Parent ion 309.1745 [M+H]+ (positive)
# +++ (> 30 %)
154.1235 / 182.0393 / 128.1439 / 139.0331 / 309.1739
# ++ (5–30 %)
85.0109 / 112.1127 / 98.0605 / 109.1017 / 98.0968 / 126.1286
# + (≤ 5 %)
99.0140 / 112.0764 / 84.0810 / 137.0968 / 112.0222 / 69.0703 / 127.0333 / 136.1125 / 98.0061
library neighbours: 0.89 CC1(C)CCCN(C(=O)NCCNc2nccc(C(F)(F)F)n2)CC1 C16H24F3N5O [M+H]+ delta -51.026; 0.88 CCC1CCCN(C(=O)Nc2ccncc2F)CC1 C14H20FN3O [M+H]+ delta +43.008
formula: C15H24N4OS
precursor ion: C15H25N4OS+
groups: urea, piperidine
smiles: CC(C)C1CCCCN1C(=O)NCc1nnc(C2CC2)s1
instrument: Bruker timsTOF Pro 2
collision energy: 20/40/60 eV combined
ccs: 177.3
